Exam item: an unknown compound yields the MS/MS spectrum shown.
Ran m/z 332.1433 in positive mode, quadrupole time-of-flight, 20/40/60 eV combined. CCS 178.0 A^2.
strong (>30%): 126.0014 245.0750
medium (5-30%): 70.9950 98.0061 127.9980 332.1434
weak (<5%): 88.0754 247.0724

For [M+H]+ the neutral molecule weighs 332.1433 - 1.0073 = 331.1360.
formula_candidates=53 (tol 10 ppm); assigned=C17H21N3O2S; error=+1.7 ppm; rdbe=9
Fragment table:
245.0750 C13H13N2OS+, loss of morpholine (C4H9NO)
126.0014 C5H4NOS+, loss of C12H18N2O
98.0061 C4H4NS+, loss of C13H18N2O2
These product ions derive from Cc1ncsc1C(=O)NCC(c1ccccc1)N1CCOCC1, molecular formula C17H21N3O2S.
